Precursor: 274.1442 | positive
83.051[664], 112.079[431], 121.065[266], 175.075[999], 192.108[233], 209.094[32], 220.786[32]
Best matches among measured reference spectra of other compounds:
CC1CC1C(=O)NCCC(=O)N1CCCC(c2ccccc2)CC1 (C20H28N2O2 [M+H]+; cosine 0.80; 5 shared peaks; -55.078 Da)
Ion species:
[M+H-H2O]+
Neutral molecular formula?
C16H21NO4
Molecular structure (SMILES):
C1C(C)C1C(=O)NCC(Cc1ccccc1OC)C(=O)O
Instrument:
Bruker timsTOF Pro 2
CE:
20 eV
CCS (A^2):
164.2
